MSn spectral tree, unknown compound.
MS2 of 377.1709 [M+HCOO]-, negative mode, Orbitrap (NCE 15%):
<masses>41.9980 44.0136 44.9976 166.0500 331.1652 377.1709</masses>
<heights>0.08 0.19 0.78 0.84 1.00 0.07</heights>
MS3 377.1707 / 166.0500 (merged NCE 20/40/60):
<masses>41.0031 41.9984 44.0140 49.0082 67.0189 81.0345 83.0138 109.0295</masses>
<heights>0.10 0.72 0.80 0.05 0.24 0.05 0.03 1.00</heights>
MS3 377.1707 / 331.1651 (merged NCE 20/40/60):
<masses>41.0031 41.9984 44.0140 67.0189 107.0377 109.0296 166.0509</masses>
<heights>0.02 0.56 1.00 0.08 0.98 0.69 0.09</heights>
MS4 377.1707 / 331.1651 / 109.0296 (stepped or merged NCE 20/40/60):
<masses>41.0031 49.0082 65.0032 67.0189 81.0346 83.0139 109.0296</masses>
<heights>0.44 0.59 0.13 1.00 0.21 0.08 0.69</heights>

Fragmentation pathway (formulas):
C19H25N2O6-, minus C11H17NO3 gives C8H8NO3-
C19H25N2O6-, minus CH2O2 gives C18H23N2O4-, minus C12H18N2O2 gives C6H5O2-
Q: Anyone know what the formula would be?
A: C18H24N2O4
Q: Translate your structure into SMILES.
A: CCCCOc1ccc(NC(=O)NCCC(O)c2ccoc2)cc1
